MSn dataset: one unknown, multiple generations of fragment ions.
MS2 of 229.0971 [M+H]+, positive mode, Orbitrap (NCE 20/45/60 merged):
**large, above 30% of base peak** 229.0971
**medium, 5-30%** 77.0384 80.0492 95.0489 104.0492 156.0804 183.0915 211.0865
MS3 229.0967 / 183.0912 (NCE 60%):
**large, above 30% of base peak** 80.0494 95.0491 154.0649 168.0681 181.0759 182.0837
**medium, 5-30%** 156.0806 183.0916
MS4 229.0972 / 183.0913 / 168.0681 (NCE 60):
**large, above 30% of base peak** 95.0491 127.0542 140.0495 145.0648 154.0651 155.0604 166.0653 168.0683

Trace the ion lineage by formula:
C13H13N2O2+, minus CH2O2 gives C12H11N2+, minus CH3 gives C11H8N2+
1. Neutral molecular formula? C13H12N2O2
2. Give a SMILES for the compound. O=C(O)C1CC1c1cnn(-c2ccccc2)c1
